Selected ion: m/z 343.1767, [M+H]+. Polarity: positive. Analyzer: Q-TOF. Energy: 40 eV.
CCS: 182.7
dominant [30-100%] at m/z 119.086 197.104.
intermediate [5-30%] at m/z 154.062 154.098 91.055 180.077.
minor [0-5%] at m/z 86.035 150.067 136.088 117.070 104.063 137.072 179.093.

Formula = C18H22N4O3
Smiles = Cc1ccc(C)c(CC(=O)N2CC3COCC3(c3nnc(N)o3)C2)c1
